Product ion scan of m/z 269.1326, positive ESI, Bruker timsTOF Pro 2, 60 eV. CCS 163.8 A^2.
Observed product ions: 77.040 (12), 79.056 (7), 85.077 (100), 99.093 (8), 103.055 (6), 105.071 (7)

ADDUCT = [M+H]+
FORMULA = C13H20N2O2S
FRAGMENTS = 105.071 C8H9+; 103.055 C8H7+; 99.093 C5H11N2+; 85.077 C4H9N2+; 77.040 C6H5+
DIAGNOSTIC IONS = 77.040 = phenyl
GROUPS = secondary amine, sulfonamide, benzene ring, piperazine
SMILES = C1CN(S(=O)(=O)c2ccc(C)c(C)c2)CC(C)N1
